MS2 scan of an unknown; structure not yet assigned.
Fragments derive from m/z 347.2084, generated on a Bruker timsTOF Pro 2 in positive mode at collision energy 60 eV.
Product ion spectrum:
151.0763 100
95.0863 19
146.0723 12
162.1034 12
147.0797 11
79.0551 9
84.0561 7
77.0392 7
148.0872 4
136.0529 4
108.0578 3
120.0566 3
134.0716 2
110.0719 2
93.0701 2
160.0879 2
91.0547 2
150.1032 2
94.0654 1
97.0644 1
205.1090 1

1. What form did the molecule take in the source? [M+H]+
2. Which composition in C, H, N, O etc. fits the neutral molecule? C18H26N4O3
3. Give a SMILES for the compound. N(CC1CC(c2nncn2C)CC1O)C(=O)c1cc(CC)c(CC)o1
